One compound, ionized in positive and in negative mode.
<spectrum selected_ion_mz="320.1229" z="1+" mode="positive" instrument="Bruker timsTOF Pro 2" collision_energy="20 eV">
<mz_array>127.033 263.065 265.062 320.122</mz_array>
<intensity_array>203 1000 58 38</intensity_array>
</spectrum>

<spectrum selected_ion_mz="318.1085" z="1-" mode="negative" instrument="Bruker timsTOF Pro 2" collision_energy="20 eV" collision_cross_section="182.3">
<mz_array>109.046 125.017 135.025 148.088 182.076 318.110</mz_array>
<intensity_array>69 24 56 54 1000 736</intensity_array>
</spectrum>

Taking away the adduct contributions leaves 319.1156 from 320.1229 as [M+H]+; 319.1158 from 318.1085 as [M-H]-.
What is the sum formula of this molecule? C16H18FN3OS
Annotate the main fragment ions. from the [M-H]- precursor, 182.076 C8H12N3S-; 135.025 C8H4FO-; 109.046 C7H6F-
Report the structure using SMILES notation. CCN1CCc2nc(NC(=O)Cc3cccc(F)c3)sc2C1
Common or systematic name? N-{5-ethyl-4H,5H,6H,7H-[1,3]thiazolo[5,4-c]pyridin-2-yl}-2-(3-fluorophenyl)acetamide
